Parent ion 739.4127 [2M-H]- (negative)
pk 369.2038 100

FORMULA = C18H30N2O6
PRECURSOR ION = C36H59N4O12-
RDBE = 5
INSTRUMENT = Bruker timsTOF Pro 2
COLLISION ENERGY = 20 eV
CCS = 273.9
